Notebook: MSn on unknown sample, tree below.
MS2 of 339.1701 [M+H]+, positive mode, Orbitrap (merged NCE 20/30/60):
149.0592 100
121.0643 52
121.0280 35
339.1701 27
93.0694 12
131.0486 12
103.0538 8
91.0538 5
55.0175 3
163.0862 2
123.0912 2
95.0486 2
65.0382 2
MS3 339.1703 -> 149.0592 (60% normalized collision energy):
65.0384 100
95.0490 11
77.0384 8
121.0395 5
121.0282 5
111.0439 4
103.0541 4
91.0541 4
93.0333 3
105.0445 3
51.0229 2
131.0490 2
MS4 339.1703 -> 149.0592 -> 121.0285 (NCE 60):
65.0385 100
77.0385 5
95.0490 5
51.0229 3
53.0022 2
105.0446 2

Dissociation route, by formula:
C20H23N2O3+ -(C11H14N2O)-> C9H9O2+ -(C2H4)-> C7H5O2+
1. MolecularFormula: C20H22N2O3
2. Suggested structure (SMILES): CCOc1ccccc1C(=O)Nc1cccc(NC(=O)C2CC2)c1C
